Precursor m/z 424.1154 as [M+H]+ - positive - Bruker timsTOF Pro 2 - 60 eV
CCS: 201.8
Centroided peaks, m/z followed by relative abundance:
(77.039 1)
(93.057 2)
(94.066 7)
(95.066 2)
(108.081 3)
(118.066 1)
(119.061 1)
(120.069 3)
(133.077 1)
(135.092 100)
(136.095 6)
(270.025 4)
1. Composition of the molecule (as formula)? C19H17ClF3N5O
2. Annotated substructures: benzene ring, pyrazole, trifluoromethyl, aryl chloride
3. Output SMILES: c1(-n2ncc(NC3CCCc4c3cnn4C)c(Cl)c2=O)cccc(C(F)(F)F)c1
